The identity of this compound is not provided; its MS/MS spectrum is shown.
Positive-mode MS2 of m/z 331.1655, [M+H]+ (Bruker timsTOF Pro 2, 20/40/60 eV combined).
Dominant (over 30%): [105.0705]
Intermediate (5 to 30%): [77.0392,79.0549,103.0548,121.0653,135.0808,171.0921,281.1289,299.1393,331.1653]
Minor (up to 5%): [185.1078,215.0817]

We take [M+H]+, so the intact neutral weighs 331.1655 - 1.0073 = 330.1582 Da.
10 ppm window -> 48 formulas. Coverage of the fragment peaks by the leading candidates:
C18H22N2O4 +0.8 ppm, 97%
C11H22N8O2S -1.3 ppm, 96%
C16H27O5P -4.2 ppm, 96%
Coverage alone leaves C18H22N2O4 and C16H27O5P tied. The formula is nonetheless C18H22N2O4 (+0.8 ppm, RDBE 9).
Interpreting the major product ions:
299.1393 C17H19N2O3+, loss of methanol (CH4O)
171.0921 C11H11N2+, loss of C7H12O4
135.0808 C9H11O+, loss of C9H12N2O3
105.0705 C8H9+, loss of C10H14N2O4
103.0548 C8H7+, loss of C10H16N2O4
79.0549 C6H7+, loss of C12H16N2O4
77.0392 C6H5+, loss of C12H18N2O4; phenyl
Formula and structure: C18H22N2O4; COCc1cccc(Cn2cc(C3OCCCC3C(=O)O)cn2)c1
